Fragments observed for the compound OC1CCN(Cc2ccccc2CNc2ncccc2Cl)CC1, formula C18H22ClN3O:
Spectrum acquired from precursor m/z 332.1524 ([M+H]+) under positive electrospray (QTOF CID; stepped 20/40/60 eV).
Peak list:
76.019; 5% [C5H2N+]
77.039; 10% [C6H5+]
79.055; 7% [C6H7+]
91.055; 11% [C7H7+]
103.055; 19% [C8H7+]
105.071; 88% [C8H9+]
111.996; 65% [C5H3ClN+]
139.007; 27% [C6H4ClN2+]
195.092; 4% [C13H11N2+]
204.139; 55% [C13H18NO+]
229.053; 11% [C13H10ClN2+]
231.068; 100% [C13H12ClN2+]
332.153; 89% [C18H23ClN3O+]
